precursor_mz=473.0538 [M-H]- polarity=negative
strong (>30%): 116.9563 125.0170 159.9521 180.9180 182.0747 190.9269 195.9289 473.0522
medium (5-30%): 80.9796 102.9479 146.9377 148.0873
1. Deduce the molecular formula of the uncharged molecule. C18H23ClN4O3S3
2. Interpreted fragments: 195.9289 C4H3ClNO2S2-, 180.9180 C4H2ClO2S2-, 116.9563 C4H2ClS-, 80.9796 C4HS-
3. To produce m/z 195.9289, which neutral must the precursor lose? C14H19N3OS
4. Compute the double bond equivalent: 9
5. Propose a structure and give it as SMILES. CCN1CCc2nc(NC(=O)C3CCN(S(=O)(=O)c4ccc(Cl)s4)CC3)sc2C1
6. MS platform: Orbitrap ID-X
7. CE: merged NCE 20/45/60
